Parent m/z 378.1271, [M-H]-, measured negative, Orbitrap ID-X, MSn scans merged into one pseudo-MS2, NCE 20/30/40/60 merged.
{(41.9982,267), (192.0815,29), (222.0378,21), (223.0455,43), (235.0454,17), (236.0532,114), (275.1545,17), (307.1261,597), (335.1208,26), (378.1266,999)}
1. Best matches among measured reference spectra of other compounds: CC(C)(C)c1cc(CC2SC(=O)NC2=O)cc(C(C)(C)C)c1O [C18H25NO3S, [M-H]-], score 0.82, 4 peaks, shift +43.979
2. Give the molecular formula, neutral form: C21H21N3O2S
3. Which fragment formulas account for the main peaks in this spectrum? 307.1261 C19H19N2S-; 236.0532 C15H10NS-; 41.9982 CNO-
4. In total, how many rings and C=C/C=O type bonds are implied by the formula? 13
5. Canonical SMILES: NC1CCCN(c2c(C=C3SC(=O)NC3=O)cccc2-c2ccccc2)C1
